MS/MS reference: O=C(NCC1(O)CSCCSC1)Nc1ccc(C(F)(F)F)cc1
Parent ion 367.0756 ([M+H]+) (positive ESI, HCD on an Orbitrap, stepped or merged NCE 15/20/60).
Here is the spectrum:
61.0104 6 C2H5S+
70.0648 25 C4H8N+
85.0103 9 C4H5S+
99.0259 14 C5H7S+
111.0259 5 C6H7S+
116.9823 11 C4H5S2+
145.0137 100 C6H9S2+
349.0648 57 C14H16F3N2OS2+
